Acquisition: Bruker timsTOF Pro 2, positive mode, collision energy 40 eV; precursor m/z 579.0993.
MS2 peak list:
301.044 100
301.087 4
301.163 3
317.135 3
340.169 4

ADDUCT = [2M+Na]+
FORMULA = C10H12F2N2O3S
